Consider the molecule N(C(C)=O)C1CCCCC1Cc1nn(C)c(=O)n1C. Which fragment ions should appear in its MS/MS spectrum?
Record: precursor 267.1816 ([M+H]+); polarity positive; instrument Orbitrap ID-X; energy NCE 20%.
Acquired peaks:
208.144/100.0 "C11H18N3O+"
267.182/76.4 "C13H23N4O2+"
225.171/7.4 "C11H21N4O+"
155.118/6.5
126.066/5.3 "C5H8N3O+"
